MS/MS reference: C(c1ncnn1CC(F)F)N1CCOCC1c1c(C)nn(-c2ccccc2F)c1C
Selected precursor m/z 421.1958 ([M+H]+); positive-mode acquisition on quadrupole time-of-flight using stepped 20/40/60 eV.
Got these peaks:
421.197   80 C20H24F3N6O+, 288.151   51 C16H19FN3O+, 275.143   25, 245.121   8, 244.125   12 C14H15FN3+, 233.109   25 C13H14FN2O+, 231.106   100 C9H13F2N4O+, 217.114   22,
203.099   97, 191.099   10, 189.095   21 C7H11F2N4+, 162.072   10, 136.056   24, 134.053   27 C4H6F2N3+, 115.054   5, 98.060   66 C5H8NO+
CCS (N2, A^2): 193.6
